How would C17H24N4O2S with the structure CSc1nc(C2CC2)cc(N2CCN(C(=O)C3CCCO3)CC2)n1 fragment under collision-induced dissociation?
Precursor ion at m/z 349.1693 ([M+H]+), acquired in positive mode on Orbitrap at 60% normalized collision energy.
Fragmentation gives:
(41.039,0.06)[C3H5+] (43.054,0.05)[C3H7+] (70.065,0.06)[C4H8N+] (71.049,1.00)[C4H7O+] (98.060,0.20)[C5H8NO+]
(160.087,0.03)[C9H10N3+] (162.103,0.06)[C9H12N3+] (168.102,0.04)[C9H14NO2+] (182.075,0.03)[C8H12N3S+] (208.091,0.40)[C10H14N3S+]
(234.107,0.04)[C12H16N3S+] (251.133,0.22)[C12H19N4S+]
